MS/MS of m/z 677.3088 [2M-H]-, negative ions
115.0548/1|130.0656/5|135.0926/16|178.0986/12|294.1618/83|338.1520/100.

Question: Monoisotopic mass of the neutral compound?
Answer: 339.1583
Question: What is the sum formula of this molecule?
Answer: C19H21N3O3
Question: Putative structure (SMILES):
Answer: Cc1nc(C(C)C)ncc1C(=O)NC1CC(C(=O)O)c2ccccc21
Question: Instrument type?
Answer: Bruker timsTOF Pro 2
Question: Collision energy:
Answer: 20/40/60 eV combined
Question: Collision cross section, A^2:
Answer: 252.5
